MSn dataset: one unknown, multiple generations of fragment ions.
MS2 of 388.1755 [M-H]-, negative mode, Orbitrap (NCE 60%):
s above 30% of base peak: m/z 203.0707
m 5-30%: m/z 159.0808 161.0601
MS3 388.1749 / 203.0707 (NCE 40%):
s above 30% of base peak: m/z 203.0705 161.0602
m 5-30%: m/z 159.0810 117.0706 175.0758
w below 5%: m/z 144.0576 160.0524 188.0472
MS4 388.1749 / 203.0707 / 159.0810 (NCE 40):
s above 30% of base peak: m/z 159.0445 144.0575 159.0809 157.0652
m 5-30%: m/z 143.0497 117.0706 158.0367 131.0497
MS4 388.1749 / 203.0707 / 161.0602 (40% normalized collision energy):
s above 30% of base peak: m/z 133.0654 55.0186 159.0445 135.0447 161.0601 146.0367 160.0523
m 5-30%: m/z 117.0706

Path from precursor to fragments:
C21H26NO6-, minus C9H15NO3 gives C12H11O3-, minus CO2 gives C11H11O-
C21H26NO6-, minus C9H15NO3 gives C12H11O3-, minus C2H2O gives C10H9O2-
formula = C21H27NO6
smiles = Cc1c(C)c2ccc(OC(C)C(=O)NC(CC(C)C)C(=O)O)c(C)c2oc1=O
